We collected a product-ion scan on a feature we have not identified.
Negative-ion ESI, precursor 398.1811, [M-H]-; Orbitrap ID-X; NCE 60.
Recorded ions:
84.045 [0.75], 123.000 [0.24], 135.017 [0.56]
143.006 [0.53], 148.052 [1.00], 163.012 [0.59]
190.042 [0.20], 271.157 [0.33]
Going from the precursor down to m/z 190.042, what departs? C9H18F2N2O
Which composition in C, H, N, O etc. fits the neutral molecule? C18H24F3N5O2
Annotated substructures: lactam; urea; piperidine; pyrazole; trifluoromethyl
Annotation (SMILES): O=C(Nc1cn(CC(F)(F)F)nc1C1CC1)N1CCC(N2CCCC2=O)CC1
